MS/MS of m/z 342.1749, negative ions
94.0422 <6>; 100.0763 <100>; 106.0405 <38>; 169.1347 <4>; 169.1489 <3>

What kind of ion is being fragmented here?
[M-H]-
From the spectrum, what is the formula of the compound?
C15H23F2N5O2
Fragment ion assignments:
169.1347 C9H17N2O-, 106.0405 C5H4N3-, 100.0763 C5H10NO-
Structural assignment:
CC(C)(C)C(=O)N1CCN(C(=O)NCc2nccn2C(F)F)CC1
Proposed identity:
N-{[1-(difluoromethyl)-1H-imidazol-2-yl]methyl}-4-(2,2-dimethylpropanoyl)piperazine-1-carboxamide
Instrument:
Bruker timsTOF Pro 2
Collision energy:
60 eV
CCS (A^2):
184.0
